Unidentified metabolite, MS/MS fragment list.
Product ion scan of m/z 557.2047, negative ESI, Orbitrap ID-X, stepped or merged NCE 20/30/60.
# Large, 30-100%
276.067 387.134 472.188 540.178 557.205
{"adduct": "[M-H]-", "formula": "C27H31FN4O8", "smiles": "CN(C)C1C(=O)C(C(N)=O)=C(O)C2(O)C(=O)C3=C(O)c4c(O)c(NC(=O)CN5CCCC5)cc(F)c4CC3CC12", "name": "Eravacycline"}
